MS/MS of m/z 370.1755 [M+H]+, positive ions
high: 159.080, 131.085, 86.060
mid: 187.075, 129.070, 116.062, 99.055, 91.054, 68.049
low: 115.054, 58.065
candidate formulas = C20H23N3O4 (-1.7 ppm), C20H26ClF2NO (+3.0 ppm), C11H22F3N9S (+3.1 ppm), C13H28N3O7P (+4.7 ppm); 34 CHNOPSFCl formulas within 5 ppm
formula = C20H23N3O4
precursor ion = C20H24N3O4+
fragments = 187.075 C12H11O2+; 159.080 C11H11O+; 131.085 C10H11+; 129.070 C10H9+; 116.062 C9H8+; 99.055 C4H7N2O+; 86.060 C4H8NO+; 68.049 C4H6N+
smiles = c1oc2cc(C)c(C)cc2c1CC(=O)N1CC(O)CC1c1nnc(CC)o1
instrument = Orbitrap ID-X
collision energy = NCE 60%
